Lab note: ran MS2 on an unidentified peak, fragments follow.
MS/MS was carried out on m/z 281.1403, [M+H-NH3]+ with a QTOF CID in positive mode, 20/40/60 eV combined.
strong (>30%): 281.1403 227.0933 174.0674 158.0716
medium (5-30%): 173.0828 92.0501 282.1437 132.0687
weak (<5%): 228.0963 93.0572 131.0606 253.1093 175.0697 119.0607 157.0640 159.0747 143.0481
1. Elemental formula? C16H19N5O
2. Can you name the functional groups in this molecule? primary amine; pyridine; imidazole
3. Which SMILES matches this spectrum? c1(-c2cnc3ccc(C)cn23)noc(C2CCCC(N)C2)n1
